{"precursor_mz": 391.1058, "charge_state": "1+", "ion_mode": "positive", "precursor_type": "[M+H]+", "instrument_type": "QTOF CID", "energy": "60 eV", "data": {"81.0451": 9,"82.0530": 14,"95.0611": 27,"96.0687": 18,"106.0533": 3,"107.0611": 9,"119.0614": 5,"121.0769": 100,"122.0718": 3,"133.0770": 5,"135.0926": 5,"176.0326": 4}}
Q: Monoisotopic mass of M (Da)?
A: 390.0973
Q: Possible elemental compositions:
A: C10H12F6N8O2 (-0.6 ppm), C23H13F3N2O (+1.3 ppm), C15H17F3N4O3S (+3.0 ppm), C13H14F4N8S (-3.3 ppm), C10H20FN4O9P (+8.5 ppm); 177 CHNOPSFCl formulas within 10 ppm
Q: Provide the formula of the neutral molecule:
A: C15H17F3N4O3S
Q: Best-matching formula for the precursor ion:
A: C15H18F3N4O3S+
Q: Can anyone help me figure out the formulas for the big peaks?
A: 176.0326 C7H5F3NO+; 122.0718 C6H8N3+; 96.0687 C5H8N2+; 82.0530 C4H6N2+; 81.0451 C4H5N2+
Q: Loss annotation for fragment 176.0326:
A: C8H13N3O2S
Q: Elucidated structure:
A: O=S(=O)(NCC1CCc2nccn2C1)c1ccc(OCC(F)(F)F)nc1
Q: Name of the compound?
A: N-({5H,6H,7H,8H-imidazo[1,2-a]pyridin-6-yl}methyl)-6-(2,2,2-trifluoroethoxy)pyridine-3-sulfonamide
